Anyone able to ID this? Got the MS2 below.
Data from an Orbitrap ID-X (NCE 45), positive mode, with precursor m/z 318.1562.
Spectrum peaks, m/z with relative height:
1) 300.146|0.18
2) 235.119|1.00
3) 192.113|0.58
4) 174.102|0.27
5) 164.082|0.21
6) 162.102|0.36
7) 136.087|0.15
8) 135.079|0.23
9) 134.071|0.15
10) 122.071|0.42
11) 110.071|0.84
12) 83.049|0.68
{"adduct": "[M+H]+", "formula": "C15H19N5O3", "smiles": "Cc1nccc(NC2COCCC2NC(=O)c2cc(C)on2)n1"}
